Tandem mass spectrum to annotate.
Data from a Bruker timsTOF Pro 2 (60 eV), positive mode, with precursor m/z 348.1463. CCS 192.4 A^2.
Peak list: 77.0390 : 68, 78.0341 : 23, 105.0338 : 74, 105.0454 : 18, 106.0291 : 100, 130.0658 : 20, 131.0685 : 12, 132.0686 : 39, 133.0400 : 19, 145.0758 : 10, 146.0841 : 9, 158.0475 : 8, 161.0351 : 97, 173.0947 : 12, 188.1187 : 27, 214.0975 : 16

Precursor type [M+H]+; M(neutral) = 348.1463 - 1.0073 = 347.1390 Da.
Mass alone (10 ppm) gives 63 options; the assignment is C19H17N5O2, error +2.3 ppm, RDBE 14.
Major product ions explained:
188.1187 C11H14N3+, loss of C8H4N2O2
161.0351 C8H5N2O2+, loss of C11H13N3
105.0338 C7H5O+, loss of C12H13N5O
78.0341 C5H4N+, loss of C14H14N4O2
77.0390 C6H5+, loss of C13H13N5O2; phenyl
Q: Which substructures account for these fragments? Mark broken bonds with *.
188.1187 *Nc1cccc(-n2nc(C)cc2C)c1
161.0351 *C(=O)c1cc(-c2ccco2)[nH]n1
77.0390 *c1cccc(*)c1
This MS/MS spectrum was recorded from Cc1cc(C)n(-c2cccc(NC(=O)c3cc(-c4ccco4)[nH]n3)c2)n1, which has the formula C19H17N5O2.
